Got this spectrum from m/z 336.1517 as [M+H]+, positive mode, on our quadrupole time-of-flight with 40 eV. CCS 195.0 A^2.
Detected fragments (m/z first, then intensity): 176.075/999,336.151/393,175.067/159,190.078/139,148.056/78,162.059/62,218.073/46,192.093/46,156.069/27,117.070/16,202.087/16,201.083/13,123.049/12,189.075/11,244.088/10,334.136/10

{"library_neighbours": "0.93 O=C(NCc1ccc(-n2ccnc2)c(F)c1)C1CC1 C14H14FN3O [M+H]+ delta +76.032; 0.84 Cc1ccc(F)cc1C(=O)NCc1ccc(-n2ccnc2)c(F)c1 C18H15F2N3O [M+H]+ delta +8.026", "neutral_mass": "335.1434", "formula": "C20H18FN3O", "precursor_ion": "C20H19FN3O+", "fragments": "218.073 C11H9FN3O+; 192.093 C10H11FN3+; 190.078 C10H9FN3+; 176.075 C10H9FN2+; 175.067 C10H8FN2+; 162.059 C9H7FN2+; 148.056 C9H7FN+", "smiles": "c1(-n2ccnc2)ccc(CNC(=O)C2CC2c2ccccc2)cc1F"}
